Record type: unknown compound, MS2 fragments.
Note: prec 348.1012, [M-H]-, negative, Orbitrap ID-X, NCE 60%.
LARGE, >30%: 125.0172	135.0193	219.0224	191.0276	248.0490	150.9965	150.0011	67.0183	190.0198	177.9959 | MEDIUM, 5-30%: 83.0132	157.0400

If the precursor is [M-H]-, then M = 348.1012 + 1.0073 = 349.1085 Da.
Searched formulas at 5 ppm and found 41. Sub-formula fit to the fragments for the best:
C10H20N7O3PS -0.3 ppm, 100%
C16H19N3O4S -3.3 ppm, 100%
C14H18F3N3O2S +3.7 ppm, 100%
C12H15N9O2S +4.4 ppm, 100%
Coverage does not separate C16H19N3O4S from C12H15N9O2S; the formula is C16H19N3O4S (-3.3 ppm, RDBE 9).
Working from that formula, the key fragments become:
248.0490 C11H10N3O2S-, loss of a Boc group, as isobutene + CO2 (C5H8O2)
219.0224 C10H7N2O2S-, loss of C6H11NO2
191.0276 C9H7N2OS-, loss of C7H11NO3
150.9965 C6H3N2OS-, loss of C10H15NO3
150.0011 C7H4NOS-, loss of C9H14N2O3
125.0172 C5H5N2S-, loss of C11H13NO4
67.0183 C4H3O-, loss of C12H15N3O3S
It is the C16H19N3O4S compound drawn as CC(C)(C)OC(=O)N1CCc2nc(NC(=O)c3ccoc3)sc2C1.
